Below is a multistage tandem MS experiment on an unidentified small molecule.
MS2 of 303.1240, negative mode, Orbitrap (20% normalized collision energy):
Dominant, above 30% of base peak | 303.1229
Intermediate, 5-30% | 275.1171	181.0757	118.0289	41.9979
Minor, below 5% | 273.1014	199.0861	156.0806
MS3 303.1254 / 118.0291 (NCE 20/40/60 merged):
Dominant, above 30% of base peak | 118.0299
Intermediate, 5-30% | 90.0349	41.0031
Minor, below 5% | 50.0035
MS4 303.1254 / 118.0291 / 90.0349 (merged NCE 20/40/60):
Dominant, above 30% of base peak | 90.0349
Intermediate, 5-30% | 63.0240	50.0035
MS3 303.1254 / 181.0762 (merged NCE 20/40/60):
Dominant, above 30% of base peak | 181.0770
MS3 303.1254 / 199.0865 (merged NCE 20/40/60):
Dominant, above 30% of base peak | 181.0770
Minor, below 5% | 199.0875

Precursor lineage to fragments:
C18H15N4O-, minus C6H6N2O gives C12H9N2-
C18H15N4O-, minus C6H4N2 gives C12H11N2O-
{"adduct": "[M-H]-", "formula": "C18H16N4O", "smiles": "Cc1ccc2nc(C)c(C(=O)NN=Cc3cccnc3)cc2c1"}
